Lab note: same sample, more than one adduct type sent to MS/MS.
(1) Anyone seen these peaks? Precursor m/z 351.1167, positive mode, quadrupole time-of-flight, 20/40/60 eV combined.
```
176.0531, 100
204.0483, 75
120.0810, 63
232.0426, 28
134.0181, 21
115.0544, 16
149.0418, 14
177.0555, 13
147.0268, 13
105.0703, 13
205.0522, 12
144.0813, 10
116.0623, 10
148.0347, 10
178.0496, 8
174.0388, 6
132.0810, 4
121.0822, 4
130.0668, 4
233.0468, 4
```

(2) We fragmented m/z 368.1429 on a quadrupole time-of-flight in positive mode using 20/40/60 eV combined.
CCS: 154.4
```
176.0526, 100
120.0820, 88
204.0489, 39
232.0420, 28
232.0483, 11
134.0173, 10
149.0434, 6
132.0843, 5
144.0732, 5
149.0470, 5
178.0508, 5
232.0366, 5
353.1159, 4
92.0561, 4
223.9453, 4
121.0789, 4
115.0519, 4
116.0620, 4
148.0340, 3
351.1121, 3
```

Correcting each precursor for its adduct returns 367.1360 from 351.1167 as [M+H-NH3]+; 367.1356 from 368.1429 as [M+H]+.
FORMULA: C20H21N3O2S
FRAGMENTS: from the [M+H]+ precursor, 353.1159 C19H19N3O2S+, 232.0420 C12H10NO2S+, 204.0489 C11H10NOS+, 176.0526 C10H10NS+, 120.0820 C8H10N+
SMILES: c1(-c2ccccc2)c(C)sc(=O)n1CC(=O)N(C)c1ccc(CN)cc1
NAME: N-[4-(aminomethyl)phenyl]-N-methyl-2-(5-methyl-2-oxo-4-phenyl-2,3-dihydro-1,3-thiazol-3-yl)acetamide
